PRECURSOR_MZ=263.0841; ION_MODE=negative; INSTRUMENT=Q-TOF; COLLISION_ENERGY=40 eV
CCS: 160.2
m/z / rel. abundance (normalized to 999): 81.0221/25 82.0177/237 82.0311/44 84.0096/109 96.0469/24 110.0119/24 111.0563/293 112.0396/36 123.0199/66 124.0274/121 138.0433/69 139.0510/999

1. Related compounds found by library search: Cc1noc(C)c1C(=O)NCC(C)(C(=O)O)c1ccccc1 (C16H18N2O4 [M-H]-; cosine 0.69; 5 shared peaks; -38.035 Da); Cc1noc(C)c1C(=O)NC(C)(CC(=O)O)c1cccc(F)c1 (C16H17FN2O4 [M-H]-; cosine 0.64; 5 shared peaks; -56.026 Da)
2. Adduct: [M-H]-
3. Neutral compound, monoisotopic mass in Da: 264.0910
4. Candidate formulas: C15H17ClO2 (-1.3 ppm), C13H13FN2O3 (+1.3 ppm), C8H16F4N2OS (-2.2 ppm), C7H14FN6O2P (+5.3 ppm), C16H12N2O2 (+5.7 ppm); 26 CHNOPSFCl formulas within 10 ppm
5. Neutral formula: C13H13FN2O3
6. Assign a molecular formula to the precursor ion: C13H12FN2O3-
7. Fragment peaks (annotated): 139.0510 C6H7N2O2-, 111.0563 C5H7N2O-, 82.0177 C3H2N2O-
8. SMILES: O=C1NC2(CC2)C(=O)NC1Cc1ccc(O)c(F)c1
9. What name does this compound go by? 6-[(3-fluoro-4-hydroxyphenyl)methyl]-4,7-diazaspiro[2.5]octane-5,8-dione
